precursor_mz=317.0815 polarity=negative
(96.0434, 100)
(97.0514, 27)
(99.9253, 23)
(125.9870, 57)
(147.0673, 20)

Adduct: [M-H]-
Formula: C15H15ClN4O2
Precursor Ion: C15H14ClN4O2-
Smiles: COc1ccc(-c2ccc(CNc3n[nH]c(C)n3)o2)cc1Cl
Name: N-{[5-(3-chloro-4-methoxyphenyl)-2-furyl]methyl}-N-(5-methyl-1H-1,2,4-triazol-3-yl)amine
Instrument: Orbitrap ID-X
Collision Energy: 60% (normalized)
